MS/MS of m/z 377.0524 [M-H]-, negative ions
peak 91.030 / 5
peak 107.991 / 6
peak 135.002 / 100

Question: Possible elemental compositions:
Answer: C9H20FN4O5PS2 (0.0 ppm), C16H12F2N4O3S (-0.4 ppm), C23H16Cl2O (+4.9 ppm); 189 CHNOPSFCl formulas within 10 ppm
Question: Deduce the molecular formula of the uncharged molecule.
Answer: C16H12F2N4O3S
Question: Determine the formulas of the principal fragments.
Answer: 135.002 C6H3N2S-
Question: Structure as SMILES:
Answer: NC(=O)c1ccc(OCC(F)F)c(NC(=O)c2nc3cccnc3s2)c1
Question: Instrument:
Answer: Bruker timsTOF Pro 2
Question: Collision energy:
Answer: 60 eV
Question: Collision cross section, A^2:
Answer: 182.8
